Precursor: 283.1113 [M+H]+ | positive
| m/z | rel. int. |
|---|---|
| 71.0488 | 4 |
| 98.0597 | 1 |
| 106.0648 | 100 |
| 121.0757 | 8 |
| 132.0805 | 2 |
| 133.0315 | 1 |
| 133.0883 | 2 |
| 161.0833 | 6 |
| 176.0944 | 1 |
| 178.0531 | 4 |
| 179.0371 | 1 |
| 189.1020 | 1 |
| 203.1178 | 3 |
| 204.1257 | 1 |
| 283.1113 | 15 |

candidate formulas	C13H18N2O3S (+0.7 ppm), C13H15F5O (-1.0 ppm), C11H20FO5P (+2.8 ppm), C16H14F4 (+3.0 ppm), C7H19N6O2PS (+4.4 ppm); 15 CHNOPSFCl formulas within 5 ppm
formula	C13H18N2O3S
precursor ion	C13H19N2O3S+
fragments	203.1178 C12H15N2O+; 178.0531 C6H12NO3S+; 161.0833 C10H11NO+; 121.0757 C7H9N2+; 106.0648 C7H8N+
groups	amide, sulfone, pyridine
smiles	CC(NC(=O)C1(S(C)(=O)=O)CCC1)c1cccnc1
instrument	Orbitrap ID-X
collision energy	NCE 30%
